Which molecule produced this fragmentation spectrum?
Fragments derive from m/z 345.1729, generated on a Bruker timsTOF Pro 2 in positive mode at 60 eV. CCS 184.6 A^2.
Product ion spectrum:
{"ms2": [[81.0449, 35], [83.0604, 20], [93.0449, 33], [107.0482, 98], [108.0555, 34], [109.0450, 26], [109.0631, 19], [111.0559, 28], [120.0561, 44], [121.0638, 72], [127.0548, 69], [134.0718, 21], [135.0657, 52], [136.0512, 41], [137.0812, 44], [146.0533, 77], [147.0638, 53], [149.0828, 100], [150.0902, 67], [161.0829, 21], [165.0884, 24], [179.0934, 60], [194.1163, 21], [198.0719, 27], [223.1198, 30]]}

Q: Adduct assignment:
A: [M+H]+
Q: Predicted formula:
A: C18H21FN4O2
Q: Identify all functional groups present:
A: alcohol, benzene ring, morpholine, pyrrolidine, pyrimidine, aryl fluoride
Q: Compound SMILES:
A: OC1CC(c2ccc(F)cc2)N(c2ccnc(N3CCOCC3)n2)C1
Q: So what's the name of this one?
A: 5-(4-fluorophenyl)-1-[2-(morpholin-4-yl)pyrimidin-4-yl]pyrrolidin-3-ol
